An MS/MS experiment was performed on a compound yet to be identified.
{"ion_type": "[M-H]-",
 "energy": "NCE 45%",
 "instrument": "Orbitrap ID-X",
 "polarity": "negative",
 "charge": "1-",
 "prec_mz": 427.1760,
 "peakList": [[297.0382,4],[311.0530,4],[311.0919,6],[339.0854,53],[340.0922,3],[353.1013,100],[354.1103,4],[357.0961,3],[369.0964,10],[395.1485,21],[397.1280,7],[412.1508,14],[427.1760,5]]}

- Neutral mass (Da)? 428.1835
- Identify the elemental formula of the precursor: C24H27O7-
- What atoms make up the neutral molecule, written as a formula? C24H28O7
- How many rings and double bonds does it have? 11
- Superclass/class: 1-benzopyrans
- Functional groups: phenol; alcohol; methoxy; benzene ring; prenyl
- Name: Garcinone d
- Best-matching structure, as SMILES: COc1c(O)cc2oc3cc(O)c(CC=C(C)C)c(O)c3c(=O)c2c1CCC(C)(C)O
- Typical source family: Clusiaceae
